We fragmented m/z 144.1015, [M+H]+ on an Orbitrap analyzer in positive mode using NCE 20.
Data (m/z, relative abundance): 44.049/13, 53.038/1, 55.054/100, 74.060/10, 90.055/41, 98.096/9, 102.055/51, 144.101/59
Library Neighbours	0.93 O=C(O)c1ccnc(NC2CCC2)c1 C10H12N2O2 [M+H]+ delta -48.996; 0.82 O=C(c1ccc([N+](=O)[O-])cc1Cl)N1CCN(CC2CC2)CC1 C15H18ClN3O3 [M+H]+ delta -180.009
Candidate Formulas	C7H13NO2 (-2.8 ppm)
Formula	C7H13NO2
Precursor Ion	C7H14NO2+
Fragments	102.055 C4H8NO2+; 90.055 C3H8NO2+; 74.060 C3H8NO+; 55.054 C4H7+; 44.049 C2H6N+
Smiles	CN(CC(=O)O)C1CCC1
Name	2-[cyclobutyl(methyl)amino]acetic acid
